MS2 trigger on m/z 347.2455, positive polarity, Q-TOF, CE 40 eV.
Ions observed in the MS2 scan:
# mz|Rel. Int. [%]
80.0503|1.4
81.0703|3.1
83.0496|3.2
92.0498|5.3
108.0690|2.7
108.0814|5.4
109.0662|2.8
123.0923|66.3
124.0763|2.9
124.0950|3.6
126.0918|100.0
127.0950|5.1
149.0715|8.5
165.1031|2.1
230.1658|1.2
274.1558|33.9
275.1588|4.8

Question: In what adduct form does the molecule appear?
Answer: [M+H]+
Question: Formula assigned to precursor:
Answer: C19H31N4O2+
Question: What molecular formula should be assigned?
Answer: C19H30N4O2
Question: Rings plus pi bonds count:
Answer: 7
Question: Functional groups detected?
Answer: amide, urea, pyridine, piperidine
Question: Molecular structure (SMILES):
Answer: Cc1ccc(N(C)C(=O)CC2CCCN(C(=O)NCC(C)C)C2)nc1
